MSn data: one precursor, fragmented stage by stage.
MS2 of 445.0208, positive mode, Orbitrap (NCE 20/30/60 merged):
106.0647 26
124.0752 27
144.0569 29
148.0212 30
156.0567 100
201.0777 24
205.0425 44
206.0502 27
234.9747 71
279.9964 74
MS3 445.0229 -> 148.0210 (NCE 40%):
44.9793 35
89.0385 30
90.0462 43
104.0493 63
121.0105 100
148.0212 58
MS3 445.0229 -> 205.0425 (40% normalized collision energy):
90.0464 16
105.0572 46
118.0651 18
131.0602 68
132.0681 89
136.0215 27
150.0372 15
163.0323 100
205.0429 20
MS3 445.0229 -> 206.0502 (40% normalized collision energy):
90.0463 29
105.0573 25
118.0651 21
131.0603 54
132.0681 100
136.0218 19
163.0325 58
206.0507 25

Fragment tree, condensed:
C20H18BrN2O3S+ -(C12H12BrNO3)-> C8H6NS+
C20H18BrN2O3S+ -(C10H9BrO2)-> C10H9N2OS+
C20H18BrN2O3S+ -(C10H8BrO2)-> C10H10N2OS+
ADDUCT	[M+H]+
FORMULA	C20H17BrN2O3S
SMILES	O=C(COc1ccc2ccccc2c1Br)NC(=S)Nc1cccc(CO)c1
